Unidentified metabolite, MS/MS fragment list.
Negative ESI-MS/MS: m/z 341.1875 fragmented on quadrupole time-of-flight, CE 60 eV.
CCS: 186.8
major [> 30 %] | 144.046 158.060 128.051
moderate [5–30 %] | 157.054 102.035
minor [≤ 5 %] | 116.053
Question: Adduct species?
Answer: [M-H]-
Question: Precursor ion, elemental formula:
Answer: C20H25N2O3-
Question: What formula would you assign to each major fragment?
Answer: 158.060 C10H8NO-; 144.046 C9H6NO-; 128.051 C9H6N-
Question: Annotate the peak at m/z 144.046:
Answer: C9H6NO-
Question: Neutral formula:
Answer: C20H26N2O3
Question: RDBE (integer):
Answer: 9
Question: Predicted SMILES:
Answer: CC(C)(C)C1OCCC1CNC(=O)Cn1ccc(=O)c2ccccc21
